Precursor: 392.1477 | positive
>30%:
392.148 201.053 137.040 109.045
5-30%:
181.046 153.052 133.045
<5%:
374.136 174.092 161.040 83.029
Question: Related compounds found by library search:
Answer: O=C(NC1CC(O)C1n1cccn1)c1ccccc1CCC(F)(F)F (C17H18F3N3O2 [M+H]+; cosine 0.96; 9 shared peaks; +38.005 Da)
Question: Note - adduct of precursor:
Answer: [M+H]+
Question: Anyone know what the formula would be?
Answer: C21H20F3NO3
Question: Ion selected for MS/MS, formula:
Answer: C21H21F3NO3+
Question: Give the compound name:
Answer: rac-(3R,4S)-4-phenyl-1-[2-(3,3,3-trifluoropropyl)benzoyl]pyrrolidine-3-carboxylic acid
Question: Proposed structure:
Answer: O=C(O)C1CN(C(=O)c2ccccc2CCC(F)(F)F)CC1c1ccccc1
Question: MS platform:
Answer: Bruker timsTOF Pro 2
Question: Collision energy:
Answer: 20/40/60 eV combined
Question: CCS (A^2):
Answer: 183.7
